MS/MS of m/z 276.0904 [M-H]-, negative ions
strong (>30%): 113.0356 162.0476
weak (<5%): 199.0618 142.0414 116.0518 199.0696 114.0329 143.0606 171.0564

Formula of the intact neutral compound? C12H12FN5O2. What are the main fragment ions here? 199.0618 C10H7N4O-, 162.0476 C8H5FN3-, 113.0356 C4H5N2O2-. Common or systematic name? 2-{[2-fluoro-5-(1H-1,2,3-triazol-1-yl)phenyl]formamido}-N-methylacetamide. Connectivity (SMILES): CNC(=O)CNC(=O)c1cc(-n2ccnn2)ccc1F. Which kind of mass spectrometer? Bruker timsTOF Pro 2. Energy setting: 20 eV. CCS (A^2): 164.9.
